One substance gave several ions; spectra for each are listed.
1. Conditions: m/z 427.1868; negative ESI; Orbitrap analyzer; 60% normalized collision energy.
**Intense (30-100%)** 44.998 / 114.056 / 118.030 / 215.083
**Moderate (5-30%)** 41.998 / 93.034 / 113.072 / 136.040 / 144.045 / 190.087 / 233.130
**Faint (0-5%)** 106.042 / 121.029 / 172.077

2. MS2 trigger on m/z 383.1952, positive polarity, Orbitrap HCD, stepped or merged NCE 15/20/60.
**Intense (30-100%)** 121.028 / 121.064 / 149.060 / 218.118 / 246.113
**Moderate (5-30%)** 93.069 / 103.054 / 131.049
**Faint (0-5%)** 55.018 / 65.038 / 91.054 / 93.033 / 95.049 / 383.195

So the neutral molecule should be 382.1886 from 427.1868 as [M+HCOO]-, 382.1879 from 383.1952 as [M+H]+.
{"formula": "C22H26N2O4", "fragments": "from the [M+HCOO]- precursor, 215.083 C12H11N2O2-, 144.045 C9H6NO-, 136.040 C7H6NO2-, 118.030 C7H4NO-, 113.072 C5H9N2O-", "smiles": "CCOc1ccccc1C(=O)N1CCCC1C(=O)NCCc1ccc(O)cc1"}
